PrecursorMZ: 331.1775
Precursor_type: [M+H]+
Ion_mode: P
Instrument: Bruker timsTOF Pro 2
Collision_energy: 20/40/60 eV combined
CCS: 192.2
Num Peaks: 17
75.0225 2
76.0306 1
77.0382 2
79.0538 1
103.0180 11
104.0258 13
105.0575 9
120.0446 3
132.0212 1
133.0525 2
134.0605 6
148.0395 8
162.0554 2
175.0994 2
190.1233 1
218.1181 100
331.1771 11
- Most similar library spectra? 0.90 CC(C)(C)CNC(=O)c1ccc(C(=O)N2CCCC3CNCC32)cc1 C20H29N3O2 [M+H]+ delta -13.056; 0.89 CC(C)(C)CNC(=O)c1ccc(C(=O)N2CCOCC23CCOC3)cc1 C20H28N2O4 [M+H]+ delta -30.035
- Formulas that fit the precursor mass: C11H28Cl2N6O (+0.2 ppm), C17H22N4O3 (+3.1 ppm), C14H26ClF3N2O (+5.0 ppm), C17H22F4N2 (-5.1 ppm), C16H26O7 (+7.2 ppm); 38 CHNOPSFCl formulas within 10 ppm
- Molecular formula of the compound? C17H22N4O3
- Groups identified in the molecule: amide; benzene ring
- Annotated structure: CC(C)(C)CNC(=O)c1ccc(C(=O)NCCc2ncon2)cc1
